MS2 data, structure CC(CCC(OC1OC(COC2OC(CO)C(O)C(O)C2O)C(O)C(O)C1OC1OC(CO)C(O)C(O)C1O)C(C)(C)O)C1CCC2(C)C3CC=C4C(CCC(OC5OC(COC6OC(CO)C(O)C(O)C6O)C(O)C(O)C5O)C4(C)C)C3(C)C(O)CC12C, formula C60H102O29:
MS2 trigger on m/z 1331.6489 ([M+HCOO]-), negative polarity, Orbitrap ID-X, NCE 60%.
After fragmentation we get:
71.0134	1.000 <C3H3O2->
73.0291	0.304 <C3H5O2->
85.0291	0.417 <C4H5O2->
89.0239	0.472 <C3H5O3->
101.0238	0.775 <C4H5O3->
113.0240	0.507 <C5H5O3->
